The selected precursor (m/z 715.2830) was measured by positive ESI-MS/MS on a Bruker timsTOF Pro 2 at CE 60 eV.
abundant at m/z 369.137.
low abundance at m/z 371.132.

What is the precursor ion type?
[2M+Na]+
Molecular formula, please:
C17H22N4O2S
